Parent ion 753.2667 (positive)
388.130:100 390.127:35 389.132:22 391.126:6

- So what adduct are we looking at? [2M+Na]+
- What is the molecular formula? C19H24ClNO4
- Instrument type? Bruker timsTOF Pro 2
- Energy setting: 40 eV
- CCS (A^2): 265.7
